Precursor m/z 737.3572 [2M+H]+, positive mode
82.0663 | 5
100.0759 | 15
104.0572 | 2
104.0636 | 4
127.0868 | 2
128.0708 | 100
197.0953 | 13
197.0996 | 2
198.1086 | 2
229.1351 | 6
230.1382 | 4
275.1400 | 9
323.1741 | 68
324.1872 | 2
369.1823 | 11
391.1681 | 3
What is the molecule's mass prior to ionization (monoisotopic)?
368.1736
MolecularFormula:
C21H24N2O4
Annotated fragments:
369.1823 C21H25N2O4+; 323.1741 C20H23N2O2+; 197.0953 C14H13O+; 128.0708 C6H10NO2+; 100.0759 C5H10NO+
What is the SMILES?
O=C(CN1CCCC1C(=O)O)NCc1ccc(COc2ccccc2)cc1
MS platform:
Bruker timsTOF Pro 2
Collision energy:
60 eV
CCS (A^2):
260.3
